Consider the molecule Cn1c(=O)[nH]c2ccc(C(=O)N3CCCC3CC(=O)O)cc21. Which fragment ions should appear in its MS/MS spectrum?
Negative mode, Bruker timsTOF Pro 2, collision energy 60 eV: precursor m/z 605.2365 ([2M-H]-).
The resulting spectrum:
147.0568 (29),
190.0629 (7),
258.1246 (100),
302.1132 (6)
CCS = 229.5
